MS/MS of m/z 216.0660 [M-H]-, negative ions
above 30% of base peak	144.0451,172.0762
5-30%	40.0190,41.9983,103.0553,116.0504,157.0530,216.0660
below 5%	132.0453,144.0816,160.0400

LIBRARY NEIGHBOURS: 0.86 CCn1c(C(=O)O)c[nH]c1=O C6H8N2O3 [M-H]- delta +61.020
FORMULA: C12H11NO3
SMILES: CC(C(=O)O)n1ccc2ccccc2c1=O
INSTRUMENT: Orbitrap ID-X, MSn scans merged into one pseudo-MS2
COLLISION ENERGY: merged NCE 15/20/40/60
